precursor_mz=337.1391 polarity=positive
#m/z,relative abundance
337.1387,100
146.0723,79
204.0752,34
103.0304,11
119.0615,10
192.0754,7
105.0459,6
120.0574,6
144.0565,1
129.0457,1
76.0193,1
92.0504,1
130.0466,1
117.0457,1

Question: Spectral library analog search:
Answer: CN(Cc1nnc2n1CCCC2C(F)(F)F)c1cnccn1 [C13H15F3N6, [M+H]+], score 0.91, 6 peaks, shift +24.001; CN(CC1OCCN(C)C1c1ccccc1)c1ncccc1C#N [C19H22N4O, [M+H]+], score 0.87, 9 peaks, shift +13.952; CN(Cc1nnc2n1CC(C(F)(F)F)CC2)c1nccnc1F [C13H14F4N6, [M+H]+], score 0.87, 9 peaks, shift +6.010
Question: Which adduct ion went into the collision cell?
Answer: [M+H]+
Question: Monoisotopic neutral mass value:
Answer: 336.1310
Question: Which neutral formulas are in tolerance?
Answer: C9H23ClF2N6OS (+2.3 ppm), C15H15F3N6 (+2.4 ppm), C10H22F2N2O8 (-7.7 ppm); 64 CHNOPSFCl formulas within 10 ppm
Question: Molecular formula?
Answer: C15H15F3N6
Question: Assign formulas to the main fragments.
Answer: 204.0752 C8H9F3N3+, 192.0754 C7H9F3N3+, 146.0723 C8H8N3+, 120.0574 C6H6N3+, 119.0615 C7H7N2+, 105.0459 C6H5N2+, 103.0304 C6H3N2+
Question: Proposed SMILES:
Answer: n1nc2n(c1CN(C)c1ccc(C#N)cn1)CCCC2C(F)(F)F
Question: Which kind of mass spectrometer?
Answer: Bruker timsTOF Pro 2
Question: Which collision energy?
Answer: stepped 20/40/60 eV
Question: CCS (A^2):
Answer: 175.7
